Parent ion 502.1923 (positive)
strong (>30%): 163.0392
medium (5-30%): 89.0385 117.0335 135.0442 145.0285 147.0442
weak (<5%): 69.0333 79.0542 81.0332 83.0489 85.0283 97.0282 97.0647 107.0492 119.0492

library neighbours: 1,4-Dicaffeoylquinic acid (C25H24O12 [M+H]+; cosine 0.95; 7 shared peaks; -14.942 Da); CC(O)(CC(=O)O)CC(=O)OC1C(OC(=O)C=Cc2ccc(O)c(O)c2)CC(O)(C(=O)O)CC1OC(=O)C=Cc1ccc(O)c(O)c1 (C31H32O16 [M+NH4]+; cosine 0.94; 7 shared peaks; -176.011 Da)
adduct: [M+NH4]+
neutral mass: 484.1581
formula: C22H28O12
diagnostic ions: 163.0392 = caffeoyl acylium, 147.0442 = coumaroyl acylium
class: Cinnamic acids and derivatives / Hydroxycinnamic acids and derivatives
smiles: CC(COC1OC(COC(=O)C=Cc2ccc(O)c(O)c2)C(O)C(O)C1O)C1(O)COC(=O)C1
instrument: Orbitrap ID-X
collision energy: NCE 60%
